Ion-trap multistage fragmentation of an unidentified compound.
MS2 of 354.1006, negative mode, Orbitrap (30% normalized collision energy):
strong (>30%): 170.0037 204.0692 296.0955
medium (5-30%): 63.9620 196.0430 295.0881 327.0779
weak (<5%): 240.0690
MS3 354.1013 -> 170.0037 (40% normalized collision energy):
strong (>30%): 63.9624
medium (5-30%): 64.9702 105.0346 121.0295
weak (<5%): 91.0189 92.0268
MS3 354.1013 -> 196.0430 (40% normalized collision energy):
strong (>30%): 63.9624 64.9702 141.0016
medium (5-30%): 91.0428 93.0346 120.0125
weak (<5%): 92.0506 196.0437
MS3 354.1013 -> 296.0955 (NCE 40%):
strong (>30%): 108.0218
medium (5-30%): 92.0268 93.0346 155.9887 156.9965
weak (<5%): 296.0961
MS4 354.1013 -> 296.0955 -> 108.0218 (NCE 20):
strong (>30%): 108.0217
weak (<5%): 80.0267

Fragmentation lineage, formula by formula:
C16H20NO6S- -(C9H14NO3)-> C7H6O3S-
C16H20NO6S- -(C7H10O4)-> C9H10NO2S-
C16H20NO6S- -(C2H2O2)-> C14H18NO4S- -(C8H14NO2S)-> C6H4O2-
ADDUCT: [M-H]-
FORMULA: C16H21NO6S
SMILES: COc1cc(C(=O)O)ccc1S(=O)(=O)N(CC1CCOC1)C1CC1
